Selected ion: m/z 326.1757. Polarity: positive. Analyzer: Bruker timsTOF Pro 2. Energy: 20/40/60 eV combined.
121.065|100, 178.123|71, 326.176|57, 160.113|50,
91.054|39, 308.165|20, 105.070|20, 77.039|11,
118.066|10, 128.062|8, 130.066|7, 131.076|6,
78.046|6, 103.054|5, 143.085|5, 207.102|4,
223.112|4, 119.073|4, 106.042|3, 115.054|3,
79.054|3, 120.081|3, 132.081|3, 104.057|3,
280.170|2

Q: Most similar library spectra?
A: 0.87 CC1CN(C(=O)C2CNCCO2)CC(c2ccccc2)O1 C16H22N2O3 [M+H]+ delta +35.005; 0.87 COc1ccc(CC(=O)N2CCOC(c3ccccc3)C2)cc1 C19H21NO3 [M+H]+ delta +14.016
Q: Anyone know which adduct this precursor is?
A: [M+H]+
Q: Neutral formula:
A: C20H23NO3
Q: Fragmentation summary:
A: 178.123 C11H16NO+, 160.113 C11H14N+, 121.065 C8H9O+
Q: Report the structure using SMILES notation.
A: c1c(CC(=O)N2CC(C)OC(c3ccccc3)C2)cccc1OC
Q: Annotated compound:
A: 2-(3-methoxyphenyl)-1-(2-methyl-6-phenylmorpholin-4-yl)ethan-1-one
